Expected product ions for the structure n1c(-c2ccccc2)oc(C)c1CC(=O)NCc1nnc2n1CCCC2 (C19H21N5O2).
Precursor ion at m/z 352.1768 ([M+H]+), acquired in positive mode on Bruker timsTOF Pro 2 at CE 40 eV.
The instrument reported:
mz,intensity,formula
136.088,100,C7H10N3+
153.114,89,C7H13N4+
200.071,37,C12H10NO2+
124.088,32,C6H10N3+
172.077,22,C11H10NO+
105.034,6,
104.050,5,
97.029,5,
179.093,5,C8H11N4O+
